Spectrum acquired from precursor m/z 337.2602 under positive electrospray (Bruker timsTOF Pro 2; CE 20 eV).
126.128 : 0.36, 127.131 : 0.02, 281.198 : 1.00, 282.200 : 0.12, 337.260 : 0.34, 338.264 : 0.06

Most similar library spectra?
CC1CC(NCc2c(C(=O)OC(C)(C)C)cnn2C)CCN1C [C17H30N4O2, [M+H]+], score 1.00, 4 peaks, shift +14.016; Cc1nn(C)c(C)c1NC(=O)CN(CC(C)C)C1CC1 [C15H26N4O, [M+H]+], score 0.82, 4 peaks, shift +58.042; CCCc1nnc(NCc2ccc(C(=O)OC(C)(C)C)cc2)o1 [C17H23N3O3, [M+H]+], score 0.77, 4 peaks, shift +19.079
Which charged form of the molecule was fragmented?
[M+H]+
Formulas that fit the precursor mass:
C11H32N10S (-0.9 ppm), C18H32N4O2 (+1.2 ppm), C13H33ClN8 (+3.7 ppm), C16H37N2O3P (-3.7 ppm), C16H31F3N4 (+8.5 ppm); 13 CHNOPSFCl formulas within 10 ppm
Best-fit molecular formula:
C18H32N4O2
Annotation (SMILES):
CN1CCC(C)(CNCc2c(C(=O)OC(C)(C)C)cnn2C)CC1
